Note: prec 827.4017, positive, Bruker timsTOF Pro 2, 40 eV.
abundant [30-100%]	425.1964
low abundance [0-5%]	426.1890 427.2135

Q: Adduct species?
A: [2M+Na]+
Q: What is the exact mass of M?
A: 402.2067
Q: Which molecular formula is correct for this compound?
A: C21H27FN4O3
Q: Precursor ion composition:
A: C42H54F2N8NaO6+
Q: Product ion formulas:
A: 425.1964 C21H27FN4NaO3+
